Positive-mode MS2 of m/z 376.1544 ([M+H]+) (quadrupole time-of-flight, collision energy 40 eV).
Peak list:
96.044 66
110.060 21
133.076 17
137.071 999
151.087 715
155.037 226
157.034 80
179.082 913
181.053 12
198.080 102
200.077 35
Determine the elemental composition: C18H22ClN5O2. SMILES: Cc1nc(C)c(CCC(=O)N2CCN(c3ccc(Cl)cn3)CC2)c(=O)[nH]1.
